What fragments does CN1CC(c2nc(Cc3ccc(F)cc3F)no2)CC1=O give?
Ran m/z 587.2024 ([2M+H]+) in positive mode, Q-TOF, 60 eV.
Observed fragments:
tall (>30%): 98.0605 [C5H8NO+] 127.0354 [C7H5F2+]. medium (5-30%): 223.0680 [C11H9F2N2O+]. short (<5%): 70.0650 [C4H8N+] 80.0480 [C5H6N+] 169.0560 [C8H7F2N2+].
CCS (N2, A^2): 218.2
